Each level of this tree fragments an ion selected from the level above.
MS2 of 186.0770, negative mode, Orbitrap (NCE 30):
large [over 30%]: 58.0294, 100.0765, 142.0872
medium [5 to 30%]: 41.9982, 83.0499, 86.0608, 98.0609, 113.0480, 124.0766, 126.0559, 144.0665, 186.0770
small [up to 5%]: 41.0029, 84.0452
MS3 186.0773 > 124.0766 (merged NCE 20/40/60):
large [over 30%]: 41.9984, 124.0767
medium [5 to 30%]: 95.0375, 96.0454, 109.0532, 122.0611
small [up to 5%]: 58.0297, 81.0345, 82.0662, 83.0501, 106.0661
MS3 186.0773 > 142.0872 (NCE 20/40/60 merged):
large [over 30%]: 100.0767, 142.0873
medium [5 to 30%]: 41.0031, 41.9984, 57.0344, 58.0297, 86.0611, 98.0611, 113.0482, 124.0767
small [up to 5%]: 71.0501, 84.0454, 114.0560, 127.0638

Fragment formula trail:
C8H12NO4- -(CH2O3)-> C7H10NO-
C8H12NO4- -(CO2)-> C7H12NO2-
Question: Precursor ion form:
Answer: [M-H]-
Question: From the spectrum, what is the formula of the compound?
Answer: C8H13NO4
Question: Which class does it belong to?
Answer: Organic acids and derivatives > Keto acids and derivatives > Medium-chain keto acids and derivatives
Question: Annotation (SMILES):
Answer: CC(=O)NC(C)C(=O)CCC(=O)O
Question: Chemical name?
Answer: Alaremycin 2
